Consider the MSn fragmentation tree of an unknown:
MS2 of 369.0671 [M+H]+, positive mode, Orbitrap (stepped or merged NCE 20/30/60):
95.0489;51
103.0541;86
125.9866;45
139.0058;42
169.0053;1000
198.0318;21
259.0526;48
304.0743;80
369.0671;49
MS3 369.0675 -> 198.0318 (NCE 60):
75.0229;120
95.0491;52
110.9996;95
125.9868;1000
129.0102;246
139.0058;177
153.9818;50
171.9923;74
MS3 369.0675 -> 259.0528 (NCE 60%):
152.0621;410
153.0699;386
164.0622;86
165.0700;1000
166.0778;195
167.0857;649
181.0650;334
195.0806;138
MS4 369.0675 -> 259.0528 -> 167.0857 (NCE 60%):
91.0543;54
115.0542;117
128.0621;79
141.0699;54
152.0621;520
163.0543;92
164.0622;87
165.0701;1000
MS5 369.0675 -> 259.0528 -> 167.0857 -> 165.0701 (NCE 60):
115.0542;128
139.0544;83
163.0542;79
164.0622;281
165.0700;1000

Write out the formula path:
C16H18ClN2O4S+ -(C7H9NO2S)-> C9H9ClNO2+
Provide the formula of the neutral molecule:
C16H17ClN2O4S
Connectivity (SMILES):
c1cc(S(N)(=O)=O)ccc1CCNC(=O)c1cc(Cl)ccc1OC
